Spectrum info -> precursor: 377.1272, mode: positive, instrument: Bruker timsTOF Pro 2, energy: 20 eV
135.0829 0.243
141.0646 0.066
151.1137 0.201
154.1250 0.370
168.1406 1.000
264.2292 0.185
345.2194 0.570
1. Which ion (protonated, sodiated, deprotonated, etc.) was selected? [M+H]+
2. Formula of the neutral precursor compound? C17H20N4O4S
3. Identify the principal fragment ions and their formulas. 141.0646 C6H9N2O2+
4. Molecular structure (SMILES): O=C(NCC(=O)N1CCOCC1c1ncon1)c1cc2c(s1)CCCC2
